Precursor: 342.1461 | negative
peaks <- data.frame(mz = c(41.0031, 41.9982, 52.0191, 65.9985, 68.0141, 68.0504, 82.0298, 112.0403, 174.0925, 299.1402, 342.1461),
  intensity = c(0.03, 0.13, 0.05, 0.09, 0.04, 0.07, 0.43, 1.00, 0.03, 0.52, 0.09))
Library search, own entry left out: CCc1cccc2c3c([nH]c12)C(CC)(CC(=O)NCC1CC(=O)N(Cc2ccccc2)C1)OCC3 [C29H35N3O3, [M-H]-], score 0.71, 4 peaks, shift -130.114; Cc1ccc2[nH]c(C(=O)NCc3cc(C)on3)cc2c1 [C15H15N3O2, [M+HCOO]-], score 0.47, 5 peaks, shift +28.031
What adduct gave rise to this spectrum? [M-H]-
Neutral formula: C18H21N3O4
What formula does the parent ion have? C18H20N3O4-
Determine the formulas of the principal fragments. 174.0925 C11H12NO-; 41.9982 CNO-; 41.0031 C2HO-
Proposed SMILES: O=C(NCc1cn(CCO)c(=O)[nH]c1=O)c1ccc2c(c1)CCCC2
MS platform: Orbitrap ID-X, MSn scans merged into one pseudo-MS2
Energy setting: NCE 20/30/40/60 merged
